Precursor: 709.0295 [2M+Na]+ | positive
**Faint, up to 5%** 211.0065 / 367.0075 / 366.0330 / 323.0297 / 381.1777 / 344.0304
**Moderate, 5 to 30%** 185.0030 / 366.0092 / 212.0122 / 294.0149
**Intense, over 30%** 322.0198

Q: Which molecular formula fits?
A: C14H9N5O2S2
Q: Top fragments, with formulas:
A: 366.0092 C14H9N5NaO2S2+
Q: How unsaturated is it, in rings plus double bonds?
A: 13
Q: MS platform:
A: Bruker timsTOF Pro 2
Q: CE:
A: 60 eV
Q: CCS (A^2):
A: 247.2
